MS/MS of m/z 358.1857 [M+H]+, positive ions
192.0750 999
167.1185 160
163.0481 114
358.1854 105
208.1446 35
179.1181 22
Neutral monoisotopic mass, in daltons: 357.1776. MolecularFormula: C16H22F3N5O. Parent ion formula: C16H23F3N5O+. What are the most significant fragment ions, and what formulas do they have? 208.1446 C11H18N3O+; 192.0750 C7H9F3N3+; 167.1185 C9H15N2O+; 163.0481 C6H6F3N2+. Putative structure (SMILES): CCn1nccc1C1OCCC1CNCc1nccn1CC(F)(F)F. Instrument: Bruker timsTOF Pro 2. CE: 20 eV. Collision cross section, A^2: 175.3.
